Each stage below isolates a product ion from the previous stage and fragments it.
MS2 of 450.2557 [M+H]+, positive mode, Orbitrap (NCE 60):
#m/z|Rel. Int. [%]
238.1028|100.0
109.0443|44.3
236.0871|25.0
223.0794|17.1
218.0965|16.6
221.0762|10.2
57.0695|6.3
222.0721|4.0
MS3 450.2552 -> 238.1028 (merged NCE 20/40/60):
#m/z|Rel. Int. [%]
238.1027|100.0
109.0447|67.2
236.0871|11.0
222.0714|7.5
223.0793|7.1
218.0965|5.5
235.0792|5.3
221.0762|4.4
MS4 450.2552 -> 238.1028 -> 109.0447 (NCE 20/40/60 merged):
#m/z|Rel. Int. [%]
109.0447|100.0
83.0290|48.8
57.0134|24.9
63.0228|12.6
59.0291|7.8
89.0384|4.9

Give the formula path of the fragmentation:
C27H33FN3O2+ -(C11H20N2O2)-> C16H13FN+ -(C9H7N)-> C7H6F+
Which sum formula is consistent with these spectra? C27H32FN3O2
Tentative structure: O=C(NCC1CCCO1)C1CCN(Cc2cc3ccccc3n2Cc2ccc(F)cc2)CC1
Compound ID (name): 1-({1-[(4-FLUOROPHENYL)METHYL]-1H-INDOL-2-YL}METHYL)-N-[(OXOLAN-2-YL)METHYL]PIPERIDINE-4-CARBOXAMIDE
